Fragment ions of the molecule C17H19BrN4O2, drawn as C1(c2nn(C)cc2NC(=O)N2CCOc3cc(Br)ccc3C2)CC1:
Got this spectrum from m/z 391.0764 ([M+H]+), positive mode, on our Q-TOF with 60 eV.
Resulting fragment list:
{80.0501, 4};{95.0609, 7}
{105.0695, 5};{107.0609, 4}
{109.0766, 10};{119.0609, 8}
{120.0561, 14};{121.0644, 5}
{122.0485, 6};{124.0518, 7}
{133.0647, 12};{136.0510, 100}
{137.0716, 5};{149.0591, 21}
{164.0821, 45};{184.9600, 6}
Collision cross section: 185.0
